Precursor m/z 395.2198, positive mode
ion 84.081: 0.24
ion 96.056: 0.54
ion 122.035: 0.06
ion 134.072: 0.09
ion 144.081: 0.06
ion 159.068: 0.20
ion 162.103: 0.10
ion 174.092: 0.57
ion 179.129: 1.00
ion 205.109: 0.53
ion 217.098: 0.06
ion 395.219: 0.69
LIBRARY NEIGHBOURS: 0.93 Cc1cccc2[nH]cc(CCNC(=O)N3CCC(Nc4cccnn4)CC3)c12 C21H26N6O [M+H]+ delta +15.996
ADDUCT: [M+H]+
CANDIDATE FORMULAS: C21H26N6O2 (+2.0 ppm), C18H30ClF3N4 (+3.6 ppm), C22H35O2PS (+7.6 ppm); 66 CHNOPSFCl formulas within 10 ppm
FORMULA: C21H26N6O2
SMILES: COc1cccc2[nH]cc(CCNC(=O)N3CCC(Nc4cccnn4)CC3)c12
INSTRUMENT: Bruker timsTOF Pro 2
COLLISION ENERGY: 20/40/60 eV combined
CCS: 183.6
